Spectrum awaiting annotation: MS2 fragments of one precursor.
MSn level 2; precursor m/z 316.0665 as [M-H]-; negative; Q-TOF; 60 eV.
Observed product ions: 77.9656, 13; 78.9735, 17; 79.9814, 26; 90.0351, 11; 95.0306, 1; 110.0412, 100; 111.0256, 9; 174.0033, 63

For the [M-H]- case the neutral comes to 316.0665 + 1.0073 = 317.0738 Da.
Candidates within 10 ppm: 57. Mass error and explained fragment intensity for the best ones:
C13H16FNO5S +1.4 ppm, 100%
C9H15N7O2S2 +2.9 ppm, 100%
C16H15NO4S +5.0 ppm, 100%
Fragment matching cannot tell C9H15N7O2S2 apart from C13H16FNO5S; the correct formula is C13H16FNO5S (+1.4 ppm, RDBE 6).
Fragments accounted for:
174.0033 C6H5FNO2S-, loss of C7H10O3
90.0351 C6H4N-, loss of C7H11FO5S
79.9814 H2NO2S-, loss of C13H13FO3
78.9735 HNO2S-, loss of C13H14FO3
77.9656 NO2S-, loss of C13H15FO3
Annotation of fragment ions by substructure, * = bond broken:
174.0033 *NS(=O)(=O)c1ccc(F)cc1
79.9814 *NS(*)(=O)=O
78.9735 *NS(*)(=O)=O
77.9656 *NS(*)(=O)=O
This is 4-[(4-fluorobenzenesulfonamido)methyl]oxane-4-carboxylic acid (C13H16FNO5S): S(=O)(=O)(NCC1(C(=O)O)CCOCC1)c1ccc(F)cc1
Some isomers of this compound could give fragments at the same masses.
